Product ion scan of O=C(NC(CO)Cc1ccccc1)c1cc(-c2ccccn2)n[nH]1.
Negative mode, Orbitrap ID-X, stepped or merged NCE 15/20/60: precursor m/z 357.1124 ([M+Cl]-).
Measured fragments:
[321.136] 100
[144.056] 31
[41.998] 12
[187.062] 7
[357.113] 5
